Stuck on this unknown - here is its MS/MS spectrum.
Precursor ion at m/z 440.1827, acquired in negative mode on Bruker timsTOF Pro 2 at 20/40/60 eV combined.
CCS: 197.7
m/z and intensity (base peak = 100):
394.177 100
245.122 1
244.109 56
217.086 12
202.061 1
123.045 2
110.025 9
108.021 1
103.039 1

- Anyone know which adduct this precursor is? [M+HCOO]-
- what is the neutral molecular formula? C22H25N3O4
- Proper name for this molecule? 7-methoxy-4-methyl-3-{3-oxo-3-[2-(1H-pyrazol-4-yl)piperidin-1-yl]propyl}-2H-chromen-2-one
- Elucidated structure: COc1ccc2c(C)c(CCC(=O)N3CCCCC3c3cn[nH]c3)c(=O)oc2c1
